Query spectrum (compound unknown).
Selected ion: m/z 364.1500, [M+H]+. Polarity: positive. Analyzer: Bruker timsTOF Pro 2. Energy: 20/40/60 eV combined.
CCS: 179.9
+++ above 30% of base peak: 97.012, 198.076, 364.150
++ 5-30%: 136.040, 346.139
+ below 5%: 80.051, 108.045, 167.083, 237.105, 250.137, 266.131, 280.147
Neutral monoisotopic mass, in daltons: 363.1417
Which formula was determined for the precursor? C18H23FN3O2S+
Which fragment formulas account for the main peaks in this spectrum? 346.139 C18H21FN3OS+, 198.076 C10H13FNS+, 167.083 C8H11N2O2+, 136.040 C7H6NO2+
Can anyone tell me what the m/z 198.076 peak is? C10H13FNS+
What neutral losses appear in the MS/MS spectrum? H2O (water) to 346.139
Neutral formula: C18H22FN3O2S
Rings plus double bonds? 9
Please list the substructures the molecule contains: amide, tertiary amine, pyridine, pyrrolidine, thiophene
Output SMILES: Cc1ccc(C(=O)N(C)CC2CC(F)CN2Cc2cccs2)c(=O)[nH]1
